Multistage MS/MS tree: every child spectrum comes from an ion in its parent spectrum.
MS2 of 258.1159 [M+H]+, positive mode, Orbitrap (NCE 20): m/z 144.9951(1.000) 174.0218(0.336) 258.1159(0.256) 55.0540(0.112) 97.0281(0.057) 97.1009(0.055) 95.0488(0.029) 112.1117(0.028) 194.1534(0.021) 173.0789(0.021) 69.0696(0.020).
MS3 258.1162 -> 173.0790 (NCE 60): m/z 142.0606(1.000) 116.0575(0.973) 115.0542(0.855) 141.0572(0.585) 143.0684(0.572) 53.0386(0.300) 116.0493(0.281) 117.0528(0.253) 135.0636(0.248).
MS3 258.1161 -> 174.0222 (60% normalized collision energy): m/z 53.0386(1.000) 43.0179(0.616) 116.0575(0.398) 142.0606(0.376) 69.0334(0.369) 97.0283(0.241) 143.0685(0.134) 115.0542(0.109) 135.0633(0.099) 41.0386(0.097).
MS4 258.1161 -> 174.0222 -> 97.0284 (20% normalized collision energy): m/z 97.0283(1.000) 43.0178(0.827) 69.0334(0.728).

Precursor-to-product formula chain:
C12H20NO3S+ -(C6H12)-> C6H8NO3S+
Which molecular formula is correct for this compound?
C12H19NO3S
Name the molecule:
3,3-Diethyl-1-(5-methylfuran-2-yl)sulfonylazetidine
Candidate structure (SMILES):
CCC1(CC)CN(S(=O)(=O)c2ccc(C)o2)C1
